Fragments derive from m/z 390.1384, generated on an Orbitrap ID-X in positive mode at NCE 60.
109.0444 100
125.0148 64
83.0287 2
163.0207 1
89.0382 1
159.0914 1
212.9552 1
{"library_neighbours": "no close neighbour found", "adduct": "[M+H]+", "formula": "C20H21ClFN3O2", "diagnostic_ions": "109.0444 = fluorobenzyl", "smiles": "O=C(NCc1ccc(Cl)cc1)NCC1CC(=O)N(Cc2ccc(F)cc2)C1"}
